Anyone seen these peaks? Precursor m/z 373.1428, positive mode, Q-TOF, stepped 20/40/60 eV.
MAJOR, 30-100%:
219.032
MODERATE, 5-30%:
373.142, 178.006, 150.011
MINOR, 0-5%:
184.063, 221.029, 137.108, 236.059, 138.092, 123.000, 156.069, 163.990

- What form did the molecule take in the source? [M+H]+
- From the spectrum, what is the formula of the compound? C19H21ClN4O2
- Candidate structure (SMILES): Cn1cc(C(=O)NC2CCC(=O)NC2C2CC2)c(-c2ccccc2Cl)n1
- Name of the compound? 3-(2-chlorophenyl)-N-(2-cyclopropyl-6-oxopiperidin-3-yl)-1-methyl-1H-pyrazole-4-carboxamide
